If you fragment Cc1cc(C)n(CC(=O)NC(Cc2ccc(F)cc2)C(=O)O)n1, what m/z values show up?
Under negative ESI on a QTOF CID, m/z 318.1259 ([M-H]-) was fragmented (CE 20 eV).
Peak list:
109.0451 4 C7H6F-
109.0762 2 C6H9N2-
152.0831 16 C7H10N3O-
164.0523 4 C9H7FNO-
164.0833 5 C8H10N3O-
165.0358 7 C9H6FO2-
182.0622 83 C9H9FNO2-
274.1355 38 C15H17FN3O-
318.1263 100 C16H17FN3O3-
